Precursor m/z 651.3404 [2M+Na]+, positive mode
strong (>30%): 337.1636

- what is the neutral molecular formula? C17H22N4O2
- Exercise: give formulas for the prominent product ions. 337.1636 C17H22N4NaO2+
- Rings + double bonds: 9
- MS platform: Bruker timsTOF Pro 2
- Collision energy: 20/40/60 eV combined
- Collision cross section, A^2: 245.5
